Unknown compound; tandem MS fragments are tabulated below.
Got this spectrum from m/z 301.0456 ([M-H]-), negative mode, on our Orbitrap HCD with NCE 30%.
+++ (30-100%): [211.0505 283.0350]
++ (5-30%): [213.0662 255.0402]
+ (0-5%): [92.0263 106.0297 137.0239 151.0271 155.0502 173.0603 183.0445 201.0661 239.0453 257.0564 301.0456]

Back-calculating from [M-H]-, 301.0456 + 1.0073 yields a neutral mass of 302.0529 Da.
Accurate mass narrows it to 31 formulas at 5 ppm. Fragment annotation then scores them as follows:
C11H14ClF3O4 -1.3 ppm, 86%
C12H12F2N2O3S -2.6 ppm, 81%
C14H10N2O6 -3.3 ppm, 99%
C13H16FO3PS -4.3 ppm, 72%
In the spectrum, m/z 106.0297 is attributed to C6H4NO- from C14H10N2O6, which C11H14ClF3O4 cannot reproduce.
Assigned: C14H10N2O6; ppm error -3.3; rings + double bonds 11.
The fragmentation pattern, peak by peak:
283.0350 C14H7N2O5-, loss of water (H2O)
255.0402 C13H7N2O4-, loss of formic acid (or H2O + CO) (CH2O2)
239.0453 C13H7N2O3-, loss of CH2O3
213.0662 C12H9N2O2-, loss of C2O4
211.0505 C12H7N2O2-, loss of C2H2O4
Identified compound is Olsalazine; C14H10N2O6; O=C(O)c1cc(N=Nc2ccc(O)c(C(=O)O)c2)ccc1O
